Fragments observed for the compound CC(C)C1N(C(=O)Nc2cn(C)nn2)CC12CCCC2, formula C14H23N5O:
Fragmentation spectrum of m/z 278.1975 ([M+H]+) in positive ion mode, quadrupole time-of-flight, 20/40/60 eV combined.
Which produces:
intense [30-100%]: 125.0467 [C4H5N4O+]; 278.1981 [C14H24N5O+]
moderate [5-30%]: 81.0703 [C6H9+]; 95.0863 [C7H11+]; 142.0732 [C4H8N5O+]; 154.0730 [C5H8N5O+]; 154.1599 [C10H20N+]; 180.1391 [C11H18NO+]
faint [0-5%]: 69.0454; 79.0546 [C6H7+]; 137.1336 [C10H17+]; 138.1289 [C9H16N+]
Ion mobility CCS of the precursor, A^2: 169.1
